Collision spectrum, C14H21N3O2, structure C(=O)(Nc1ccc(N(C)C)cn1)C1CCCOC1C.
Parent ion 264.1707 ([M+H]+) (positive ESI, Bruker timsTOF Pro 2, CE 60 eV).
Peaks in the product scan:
[79.042, 64]
[94.066, 46]
[95.061, 58]
[106.053, 100]
[121.077, 85]
[122.073, 100]
[136.087, 50]
[138.103, 62]
CCS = 162.8
